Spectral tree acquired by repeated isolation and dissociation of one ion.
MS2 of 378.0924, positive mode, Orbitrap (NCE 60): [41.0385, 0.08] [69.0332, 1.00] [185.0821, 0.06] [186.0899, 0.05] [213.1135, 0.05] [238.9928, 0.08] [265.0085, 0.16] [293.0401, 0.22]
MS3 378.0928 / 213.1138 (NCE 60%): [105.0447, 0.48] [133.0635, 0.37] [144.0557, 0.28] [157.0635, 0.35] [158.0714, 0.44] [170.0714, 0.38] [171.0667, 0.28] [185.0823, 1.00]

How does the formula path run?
C16H21BrN5O+, minus C4H8BrNO gives C12H13N4+
ADDUCT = [M+H]+
FORMULA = C16H20BrN5O
SMILES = NC1CCCN(c2c(Br)cnc3[nH]cc(NC(=O)C4CC4)c23)C1
